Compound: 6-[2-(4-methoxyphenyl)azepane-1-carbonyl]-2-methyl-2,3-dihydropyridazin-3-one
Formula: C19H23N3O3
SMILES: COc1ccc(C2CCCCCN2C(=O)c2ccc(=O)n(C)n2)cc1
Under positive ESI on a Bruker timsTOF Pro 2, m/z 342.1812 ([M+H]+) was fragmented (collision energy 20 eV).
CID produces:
INTENSE, > 30 %: 121.0658,137.0354,166.0619,342.1815 | MODERATE, 5–30 %: 147.0815,154.0621,189.1282,234.1242
Ion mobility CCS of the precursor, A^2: 178.1
